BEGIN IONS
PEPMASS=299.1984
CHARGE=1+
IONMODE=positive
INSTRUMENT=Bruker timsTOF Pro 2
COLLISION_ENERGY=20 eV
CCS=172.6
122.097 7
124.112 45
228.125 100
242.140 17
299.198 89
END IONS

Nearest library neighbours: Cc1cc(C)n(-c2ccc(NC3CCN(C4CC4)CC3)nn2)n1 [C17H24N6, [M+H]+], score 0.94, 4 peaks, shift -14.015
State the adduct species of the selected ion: [M+H]+
Best-fit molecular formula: C16H22N6
Fragment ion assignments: 242.140 C13H16N5+, 228.125 C12H14N5+, 124.112 C8H14N+, 122.097 C8H12N+
Which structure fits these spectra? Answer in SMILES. Cc1ccn(-c2ccc(NC3CCN(C4CC4)CC3)nn2)n1
